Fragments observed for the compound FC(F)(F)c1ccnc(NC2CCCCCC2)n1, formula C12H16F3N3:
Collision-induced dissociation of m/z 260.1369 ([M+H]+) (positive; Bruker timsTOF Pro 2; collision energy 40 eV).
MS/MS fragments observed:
(94.0402,158)|(117.0263,272)|(144.0373,999)|(164.0434,687)
Collision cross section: 159.9
